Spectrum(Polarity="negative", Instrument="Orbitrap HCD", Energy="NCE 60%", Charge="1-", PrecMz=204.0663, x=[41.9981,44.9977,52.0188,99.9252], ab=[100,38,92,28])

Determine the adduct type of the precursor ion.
[M-H]-
Formula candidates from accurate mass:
C9H13F2NS (-0.5 ppm), C11H11NO3 (-1.5 ppm), C5H12N5O2P (+3.5 ppm), C6H11F4NO2 (+4.8 ppm); 5 CHNOPSFCl formulas within 5 ppm
What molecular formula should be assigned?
C11H11NO3
Identify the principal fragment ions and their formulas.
52.0188 C3H2N-; 44.9977 CHO2-; 41.9981 CNO-
Class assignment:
Amino acids, peptides, and analogues
Moieties:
carboxylic acid, amide, benzene ring
What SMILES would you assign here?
O=C(O)CNC(=O)C=Cc1ccccc1
Compound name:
Cinnamoylglycine
